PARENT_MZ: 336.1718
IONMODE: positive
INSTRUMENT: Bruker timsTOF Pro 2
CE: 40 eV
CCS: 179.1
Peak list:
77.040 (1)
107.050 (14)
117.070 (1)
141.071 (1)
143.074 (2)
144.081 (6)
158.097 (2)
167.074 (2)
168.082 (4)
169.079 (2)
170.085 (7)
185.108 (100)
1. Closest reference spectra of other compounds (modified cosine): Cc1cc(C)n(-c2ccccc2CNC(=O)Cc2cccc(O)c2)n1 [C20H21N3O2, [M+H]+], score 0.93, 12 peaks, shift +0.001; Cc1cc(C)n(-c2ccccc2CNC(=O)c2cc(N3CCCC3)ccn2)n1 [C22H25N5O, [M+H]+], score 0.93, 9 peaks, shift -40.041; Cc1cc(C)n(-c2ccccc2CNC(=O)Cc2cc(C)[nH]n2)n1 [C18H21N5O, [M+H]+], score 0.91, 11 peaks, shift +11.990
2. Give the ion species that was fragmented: [M+H]+
3. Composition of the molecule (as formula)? C20H21N3O2
4. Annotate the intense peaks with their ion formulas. 185.108 C12H13N2+; 170.085 C11H10N2+; 168.082 C12H10N+; 107.050 C7H7O+
5. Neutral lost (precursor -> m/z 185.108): C8H9NO2
6. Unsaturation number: 12
7. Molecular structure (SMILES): Cc1cc(C)n(-c2ccccc2CNC(=O)Cc2ccccc2O)n1
